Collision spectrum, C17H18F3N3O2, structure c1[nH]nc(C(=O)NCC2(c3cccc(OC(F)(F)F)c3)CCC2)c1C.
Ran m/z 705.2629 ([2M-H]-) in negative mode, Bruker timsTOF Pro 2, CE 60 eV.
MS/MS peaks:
(352.128, 100)  (84.990, 10)  (136.051, 9)  (215.068, 4)
(81.044, 3)  (136.056, 2)
